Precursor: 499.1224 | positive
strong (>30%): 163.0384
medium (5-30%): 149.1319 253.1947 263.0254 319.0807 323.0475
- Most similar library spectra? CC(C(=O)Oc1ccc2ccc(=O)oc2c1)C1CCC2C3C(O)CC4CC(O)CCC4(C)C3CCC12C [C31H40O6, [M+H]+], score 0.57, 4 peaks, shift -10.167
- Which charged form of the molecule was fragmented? [M+H-H2O]+
- Neutral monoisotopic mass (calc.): 516.1268
- Formula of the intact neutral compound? C25H24O12
- Fragment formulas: 319.0807 C16H15O7+, 163.0384 C9H7O3+
- Diagnostic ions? 163.0384 = caffeoyl acylium
- Canonical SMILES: C(=CC(=O)OC1(C(=O)O)CC(O)C(OC(=O)C=Cc2ccc(O)c(O)c2)C(O)C1)c1ccc(O)c(O)c1
- Name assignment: 1,4-Dicaffeoylquinic acid
- MS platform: Orbitrap ID-X
- Collision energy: 30% (normalized)
